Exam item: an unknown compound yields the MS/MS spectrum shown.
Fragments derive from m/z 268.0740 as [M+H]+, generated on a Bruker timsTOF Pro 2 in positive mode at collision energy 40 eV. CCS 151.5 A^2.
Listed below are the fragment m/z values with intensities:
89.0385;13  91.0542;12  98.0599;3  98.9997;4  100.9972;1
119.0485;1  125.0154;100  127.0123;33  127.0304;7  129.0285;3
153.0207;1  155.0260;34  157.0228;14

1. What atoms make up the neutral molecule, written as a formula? C13H14ClNO3
2. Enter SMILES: COc1cccc(Cl)c1CN1C(=O)CC(C)C1=O
